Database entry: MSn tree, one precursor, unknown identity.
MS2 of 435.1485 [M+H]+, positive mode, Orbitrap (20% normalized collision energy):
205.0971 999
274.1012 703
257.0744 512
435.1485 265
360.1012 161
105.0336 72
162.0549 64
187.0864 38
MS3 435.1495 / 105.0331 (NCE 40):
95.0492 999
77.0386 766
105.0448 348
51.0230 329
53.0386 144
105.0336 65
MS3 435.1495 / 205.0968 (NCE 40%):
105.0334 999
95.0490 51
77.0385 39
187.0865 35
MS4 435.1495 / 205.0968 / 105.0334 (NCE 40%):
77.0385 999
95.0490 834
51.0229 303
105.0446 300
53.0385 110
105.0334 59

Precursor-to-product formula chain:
C23H23N4O3S+, minus C16H18N4O2S gives C7H5O+
C23H23N4O3S+, minus C12H10N2OS gives C11H13N2O2+, minus C4H8N2O gives C7H5O+
Formula	C23H22N4O3S
Name	N-PHENYL-6-({2-[2-(PHENYLFORMAMIDO)ACETAMIDO]ETHYL}SULFANYL)PYRIDINE-3-CARBOXAMIDE
Smiles	O=C(CNC(=O)c1ccccc1)NCCSc1ccc(C(=O)Nc2ccccc2)cn1
